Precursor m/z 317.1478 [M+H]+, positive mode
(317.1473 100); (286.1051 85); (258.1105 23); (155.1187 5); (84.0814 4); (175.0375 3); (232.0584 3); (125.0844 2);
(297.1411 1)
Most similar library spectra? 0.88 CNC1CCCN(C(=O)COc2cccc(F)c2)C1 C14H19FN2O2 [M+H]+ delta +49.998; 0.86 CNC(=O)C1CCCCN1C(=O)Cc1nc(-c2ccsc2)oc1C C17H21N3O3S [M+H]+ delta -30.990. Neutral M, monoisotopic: 316.1399. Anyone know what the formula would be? C15H19F3N2O2. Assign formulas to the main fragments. 286.1051 C14H15F3NO2+; 258.1105 C13H15F3NO+; 155.1187 C8H15N2O+. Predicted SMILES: CNC1CCCN(C(=O)COc2ccc(C(F)(F)F)cc2)C1. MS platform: Bruker timsTOF Pro 2. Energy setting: 20 eV. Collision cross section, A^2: 165.1.
